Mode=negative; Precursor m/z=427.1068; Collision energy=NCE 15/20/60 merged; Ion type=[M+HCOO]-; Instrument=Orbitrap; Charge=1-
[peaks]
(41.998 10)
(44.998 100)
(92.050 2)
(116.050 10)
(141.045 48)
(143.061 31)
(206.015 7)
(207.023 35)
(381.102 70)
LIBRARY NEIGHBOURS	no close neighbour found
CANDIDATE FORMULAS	C12H21F3O10 (-0.2 ppm), C15H20F2O9 (+2.8 ppm), C12H25Cl2FN2O6 (+3.2 ppm), C19H18N4O3S (-3.6 ppm); 72 CHNOPSFCl formulas within 5 ppm
FORMULA	C19H18N4O3S
DIAGNOSTIC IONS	41.998 = cyanate
SMILES	c1nn(-c2ccccc2)cc1S(=O)(=O)N1CCC(C(N)=O)c2ccccc21
